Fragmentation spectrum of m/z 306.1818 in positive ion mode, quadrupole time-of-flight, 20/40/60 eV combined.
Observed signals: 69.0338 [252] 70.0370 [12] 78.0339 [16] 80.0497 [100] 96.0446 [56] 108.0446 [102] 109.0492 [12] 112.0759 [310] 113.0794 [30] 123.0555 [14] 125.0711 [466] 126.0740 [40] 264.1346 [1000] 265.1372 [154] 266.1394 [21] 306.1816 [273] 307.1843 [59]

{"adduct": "[M+H]+", "fragments": "264.1346 C13H18N3O3+, 125.0711 C6H9N2O+, 112.0759 C6H10NO+, 108.0446 C6H6NO+, 69.0338 C4H5O+", "formula": "C16H23N3O3", "rdbe": "7", "smiles": "CCCOc1cc(CNC(=O)C2CC(C)CC(=O)N2)ccn1", "name": "(2S,4S)-4-methyl-6-oxo-N-[(2-propoxypyridin-4-yl)methyl]piperidine-2-carboxamide"}
